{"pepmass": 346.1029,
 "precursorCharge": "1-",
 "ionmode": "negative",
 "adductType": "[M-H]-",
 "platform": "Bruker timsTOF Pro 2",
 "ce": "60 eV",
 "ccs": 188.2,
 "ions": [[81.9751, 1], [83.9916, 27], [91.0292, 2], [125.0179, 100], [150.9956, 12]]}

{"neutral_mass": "347.1104", "precursor_ion": "C17H17FN3O2S-", "formula": "C17H18FN3O2S", "name": "3-{[1-(3-fluorophenyl)cyclopropyl]methyl}-1-{4H,6H,7H-pyrano[4,3-d][1,3]thiazol-2-yl}urea", "smiles": "O=C(NCC1(c2cccc(F)c2)CC1)Nc1nc2c(s1)COCC2"}
